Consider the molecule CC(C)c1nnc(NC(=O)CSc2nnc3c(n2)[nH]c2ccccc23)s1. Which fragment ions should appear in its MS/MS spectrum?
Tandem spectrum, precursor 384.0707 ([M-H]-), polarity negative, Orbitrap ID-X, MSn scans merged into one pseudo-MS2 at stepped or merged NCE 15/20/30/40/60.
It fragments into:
{"masses": [41.014, 57.975, 64.019, 65.014, 66.009, 84.986, 115.030, 142.040, 167.036, 185.017, 209.057, 241.018, 310.087], "heights": [7, 24, 5, 3, 6, 8, 17, 100, 2, 16, 12, 44, 10]}
